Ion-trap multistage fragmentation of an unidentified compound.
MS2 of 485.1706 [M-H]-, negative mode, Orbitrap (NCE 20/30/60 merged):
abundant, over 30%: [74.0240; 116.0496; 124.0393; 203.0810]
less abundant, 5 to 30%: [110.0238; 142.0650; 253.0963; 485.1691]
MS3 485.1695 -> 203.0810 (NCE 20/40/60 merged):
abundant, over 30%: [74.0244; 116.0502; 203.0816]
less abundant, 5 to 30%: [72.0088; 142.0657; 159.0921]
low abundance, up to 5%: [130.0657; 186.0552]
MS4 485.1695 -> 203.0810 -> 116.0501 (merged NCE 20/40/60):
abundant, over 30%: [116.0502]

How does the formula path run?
C28H25N2O6- -(C17H14O4)-> C11H11N2O2- -(C3H5NO2)-> C8H6N-
Q: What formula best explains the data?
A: C28H26N2O6
Q: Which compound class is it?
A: Phenylpropanoids and polyketides > Coumarins and derivatives
Q: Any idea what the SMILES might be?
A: Cc1oc2cc3oc(=O)c(CCC(=O)NC(Cc4c[nH]c5ccccc45)C(=O)O)c(C)c3cc2c1C
Q: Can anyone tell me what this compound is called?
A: EiM07-28450
